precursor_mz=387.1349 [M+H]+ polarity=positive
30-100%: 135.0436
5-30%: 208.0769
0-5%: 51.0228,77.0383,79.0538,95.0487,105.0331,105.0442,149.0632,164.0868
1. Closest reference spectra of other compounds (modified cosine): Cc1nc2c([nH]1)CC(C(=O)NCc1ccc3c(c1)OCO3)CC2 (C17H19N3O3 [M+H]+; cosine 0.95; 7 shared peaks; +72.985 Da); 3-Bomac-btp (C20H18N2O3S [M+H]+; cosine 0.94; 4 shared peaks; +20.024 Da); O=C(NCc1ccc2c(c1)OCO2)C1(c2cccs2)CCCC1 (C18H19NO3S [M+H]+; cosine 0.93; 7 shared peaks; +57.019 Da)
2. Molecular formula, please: C20H19FN2O5
3. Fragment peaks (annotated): 208.0769 C11H11FNO2+, 164.0868 C10H11FN+, 135.0436 C8H7O2+
4. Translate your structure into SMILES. COC(=O)N1CCc2ccc(F)cc2C1C(=O)NCc1ccc2c(c1)OCO2
5. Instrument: Orbitrap ID-X
6. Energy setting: NCE 60%
